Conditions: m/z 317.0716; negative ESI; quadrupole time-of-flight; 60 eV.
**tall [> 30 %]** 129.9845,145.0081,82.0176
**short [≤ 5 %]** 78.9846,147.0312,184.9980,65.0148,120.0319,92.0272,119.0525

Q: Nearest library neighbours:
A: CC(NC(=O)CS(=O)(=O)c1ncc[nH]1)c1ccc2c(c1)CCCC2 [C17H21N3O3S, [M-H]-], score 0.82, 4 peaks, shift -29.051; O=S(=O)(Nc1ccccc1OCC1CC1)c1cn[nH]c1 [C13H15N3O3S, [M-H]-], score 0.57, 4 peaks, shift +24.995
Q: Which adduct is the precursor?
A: [M-H]-
Q: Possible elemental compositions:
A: C15H20Cl2O3 (-0.2 ppm), C14H14N4O3S (+0.7 ppm), C9H21Cl2N4O2P (+3.0 ppm), C13H19Cl2F3O (+7.5 ppm); 74 CHNOPSFCl formulas within 10 ppm
Q: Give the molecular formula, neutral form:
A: C14H14N4O3S
Q: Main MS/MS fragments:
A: 145.0081 C4H5N2O2S-, 129.9845 C3H2N2O2S-, 82.0176 C3H2N2O-
Q: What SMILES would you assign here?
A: C(c1ccccc1)c1noc(Cn2ccnc2S(C)(=O)=O)n1
Q: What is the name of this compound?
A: 3-benzyl-5-[(2-methanesulfonyl-1H-imidazol-1-yl)methyl]-1,2,4-oxadiazole
